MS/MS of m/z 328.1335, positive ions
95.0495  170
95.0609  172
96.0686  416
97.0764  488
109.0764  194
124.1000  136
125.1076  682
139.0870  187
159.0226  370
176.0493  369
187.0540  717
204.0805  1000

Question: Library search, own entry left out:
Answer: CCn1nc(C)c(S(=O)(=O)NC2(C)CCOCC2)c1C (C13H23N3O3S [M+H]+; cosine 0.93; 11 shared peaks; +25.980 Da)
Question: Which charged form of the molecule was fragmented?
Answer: [M+H]+
Question: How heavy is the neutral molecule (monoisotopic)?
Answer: 327.1253
Question: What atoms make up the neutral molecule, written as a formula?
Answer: C14H21N3O4S
Question: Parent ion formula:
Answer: C14H22N3O4S+
Question: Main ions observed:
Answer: 204.0805 C7H14N3O2S+; 187.0540 C7H11N2O2S+; 159.0226 C5H7N2O2S+; 125.1076 C7H13N2+; 109.0764 C6H9N2+; 97.0764 C5H9N2+; 96.0686 C5H8N2+; 95.0609 C5H7N2+
Question: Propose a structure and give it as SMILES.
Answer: CCn1nc(C)c(S(=O)(=O)NC(COC)c2ccco2)c1C
Question: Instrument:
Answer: Bruker timsTOF Pro 2
Question: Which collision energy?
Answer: 40 eV
Question: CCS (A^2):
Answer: 171.5
